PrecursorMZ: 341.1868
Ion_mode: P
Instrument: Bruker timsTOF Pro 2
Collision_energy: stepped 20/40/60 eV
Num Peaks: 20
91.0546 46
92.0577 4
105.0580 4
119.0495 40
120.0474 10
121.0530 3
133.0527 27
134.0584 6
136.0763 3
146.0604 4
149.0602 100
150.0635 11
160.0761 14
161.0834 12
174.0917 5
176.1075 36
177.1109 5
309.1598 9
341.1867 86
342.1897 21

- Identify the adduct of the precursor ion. [M+H]+
- Theoretical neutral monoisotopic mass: 340.1787
- Precursor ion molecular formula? C20H25N2O3+
- Identify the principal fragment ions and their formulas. 176.1075 C11H14NO+, 149.0602 C9H9O2+, 133.0527 C8H7NO+, 119.0495 C8H7O+, 91.0546 C7H7+
- What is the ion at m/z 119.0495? C8H7O+
- Determine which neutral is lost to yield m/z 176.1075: C9H11NO2
- Class-specific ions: 91.0546 = benzyl/tropylium
- Which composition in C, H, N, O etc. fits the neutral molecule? C20H24N2O3
- Determine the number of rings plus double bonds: 10
- Which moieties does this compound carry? amide, methoxy, aniline nitrogen, benzene ring, pyrrolidine
- Molecular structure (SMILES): COCc1ccccc1C(=O)NC1CCN(c2ccccc2OC)C1
